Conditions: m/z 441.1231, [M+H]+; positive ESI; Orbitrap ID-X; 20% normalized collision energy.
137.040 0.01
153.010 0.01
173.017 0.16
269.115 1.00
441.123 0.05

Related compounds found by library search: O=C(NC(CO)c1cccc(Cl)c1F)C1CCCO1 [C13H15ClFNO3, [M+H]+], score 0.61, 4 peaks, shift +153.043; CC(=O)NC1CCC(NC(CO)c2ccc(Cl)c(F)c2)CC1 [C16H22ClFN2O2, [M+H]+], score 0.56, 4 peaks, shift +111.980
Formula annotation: C21H18ClFN6O2
Fragment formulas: 269.115 C13H13N6O+; 173.017 C8H7ClFO+
double_bond_equivalents: 15
Identify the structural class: Pyrimidines and pyrimidine derivatives
Can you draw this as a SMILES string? Cn1nccc1Nc1nccc(-c2ccn(C(CO)c3ccc(Cl)c(F)c3)c(=O)c2)n1
Name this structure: Ravoxertinib
